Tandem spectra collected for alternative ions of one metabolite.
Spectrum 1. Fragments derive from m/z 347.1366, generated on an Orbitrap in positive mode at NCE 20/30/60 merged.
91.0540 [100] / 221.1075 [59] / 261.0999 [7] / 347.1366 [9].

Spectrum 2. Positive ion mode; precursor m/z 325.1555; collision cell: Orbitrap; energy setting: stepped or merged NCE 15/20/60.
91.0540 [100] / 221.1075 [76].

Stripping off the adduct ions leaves 324.1474 from 347.1366 as [M+Na]+; 324.1482 from 325.1555 as [M+H]+.
Which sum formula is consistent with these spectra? C19H20N2O3
Interpreted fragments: from the [M+Na]+ precursor, 261.0999 C15H14N2NaO+; 221.1075 C15H13N2+; 91.0540 C7H7+
Structure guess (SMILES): CC(C)(OCc1nn(Cc2ccccc2)c2ccccc12)C(=O)O
Identify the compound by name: Bindarit
